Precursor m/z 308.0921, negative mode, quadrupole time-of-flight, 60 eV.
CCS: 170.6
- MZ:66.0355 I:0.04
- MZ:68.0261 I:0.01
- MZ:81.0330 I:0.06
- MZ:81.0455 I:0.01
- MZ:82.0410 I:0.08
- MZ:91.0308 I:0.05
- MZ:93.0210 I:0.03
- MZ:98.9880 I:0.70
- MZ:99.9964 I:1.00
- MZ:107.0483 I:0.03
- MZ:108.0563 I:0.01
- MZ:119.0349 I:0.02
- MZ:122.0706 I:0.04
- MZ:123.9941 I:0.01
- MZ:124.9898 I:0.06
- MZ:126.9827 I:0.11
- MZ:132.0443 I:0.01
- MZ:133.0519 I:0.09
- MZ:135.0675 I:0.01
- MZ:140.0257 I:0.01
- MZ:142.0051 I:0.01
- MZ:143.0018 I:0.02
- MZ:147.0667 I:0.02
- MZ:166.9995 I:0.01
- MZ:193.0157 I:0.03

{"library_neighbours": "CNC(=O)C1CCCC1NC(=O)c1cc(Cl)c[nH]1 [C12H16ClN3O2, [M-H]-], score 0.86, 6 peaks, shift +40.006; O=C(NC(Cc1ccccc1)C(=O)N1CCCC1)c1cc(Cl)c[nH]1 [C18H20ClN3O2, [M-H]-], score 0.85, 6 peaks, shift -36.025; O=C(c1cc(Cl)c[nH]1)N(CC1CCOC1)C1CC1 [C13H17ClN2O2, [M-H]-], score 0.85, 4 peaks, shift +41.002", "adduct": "[M-H]-", "neutral_mass": "309.0993", "candidate_formulas": "C13H16ClN5O2 (+0.4 ppm), C12H24NO2PS2 (+2.5 ppm), C11H17F6NS (+2.5 ppm), C14H11N7O2 (+6.3 ppm); 48 CHNOPSFCl formulas within 10 ppm", "formula": "C13H16ClN5O2", "fragments": "133.0519 C6H5N4-; 99.9964 C4H3ClN-; 98.9880 C4H2ClN-", "smiles": "COC1CC(c2nncn2C)N(C(=O)c2cc(Cl)c[nH]2)C1"}
